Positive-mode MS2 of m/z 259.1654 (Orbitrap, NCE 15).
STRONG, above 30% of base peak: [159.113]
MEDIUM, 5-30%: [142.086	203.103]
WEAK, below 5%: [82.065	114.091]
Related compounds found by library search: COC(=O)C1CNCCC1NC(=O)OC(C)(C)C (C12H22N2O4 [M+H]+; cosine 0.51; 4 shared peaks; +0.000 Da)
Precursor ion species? [M+H]+
Candidate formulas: C12H22N2O4 (+0.6 ppm), C13H18N6 (-4.5 ppm)
Which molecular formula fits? C12H22N2O4
Top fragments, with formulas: 203.103 C8H15N2O4+, 159.113 C7H15N2O2+, 142.086 C7H12NO2+
Please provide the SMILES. COC(=O)C1CC(N)CCN1C(=O)OC(C)(C)C
